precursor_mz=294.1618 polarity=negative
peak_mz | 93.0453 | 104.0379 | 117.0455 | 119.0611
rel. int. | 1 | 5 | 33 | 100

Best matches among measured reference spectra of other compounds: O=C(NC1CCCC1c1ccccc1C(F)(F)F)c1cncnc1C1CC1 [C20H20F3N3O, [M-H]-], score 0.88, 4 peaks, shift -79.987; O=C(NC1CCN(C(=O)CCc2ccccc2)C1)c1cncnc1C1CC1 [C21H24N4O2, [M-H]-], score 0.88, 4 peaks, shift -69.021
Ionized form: [M-H]-
What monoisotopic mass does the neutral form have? 295.1685
Elemental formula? C18H21N3O
Ion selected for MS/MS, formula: C18H20N3O-
What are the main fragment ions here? 119.0611 C7H7N2-, 117.0455 C7H5N2-, 104.0379 C6H4N2-
Connectivity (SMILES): Cc1ccc(C2CC2)c(C(=O)NC2CCCc3cn[nH]c32)c1
Common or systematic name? 2-cyclopropyl-5-methyl-N-(4,5,6,7-tetrahydro-1H-indazol-7-yl)benzamide
Which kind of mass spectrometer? Bruker timsTOF Pro 2
CE: 60 eV
Collision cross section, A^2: 175.5
